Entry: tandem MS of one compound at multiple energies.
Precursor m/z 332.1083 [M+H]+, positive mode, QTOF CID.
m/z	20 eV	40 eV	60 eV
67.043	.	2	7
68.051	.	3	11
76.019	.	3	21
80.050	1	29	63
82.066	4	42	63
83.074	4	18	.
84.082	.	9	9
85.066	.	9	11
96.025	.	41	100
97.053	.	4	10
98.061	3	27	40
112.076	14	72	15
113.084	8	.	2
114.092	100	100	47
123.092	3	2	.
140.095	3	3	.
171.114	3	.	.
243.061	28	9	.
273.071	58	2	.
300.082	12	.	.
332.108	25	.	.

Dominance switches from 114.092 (C6H12NO+) to 96.025 (C5H3FN+) across the collision energy range.
Question: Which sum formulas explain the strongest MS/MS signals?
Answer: 300.082 C12H15FN3O3S+; 273.071 C11H14FN2O3S+; 243.061 C10H12FN2O2S+; 114.092 C6H12NO+; 112.076 C6H10NO+; 98.061 C5H8NO+; 97.053 C5H7NO+; 96.025 C5H3FN+
Question: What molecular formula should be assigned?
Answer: C13H18FN3O4S
Question: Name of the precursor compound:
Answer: 1-[(5-fluoropyridin-3-yl)sulfonyl]-2-(methoxymethyl)-N-methylpyrrolidine-2-carboxamide
Question: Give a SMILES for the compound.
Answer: CNC(=O)C1(COC)CCCN1S(=O)(=O)c1cncc(F)c1
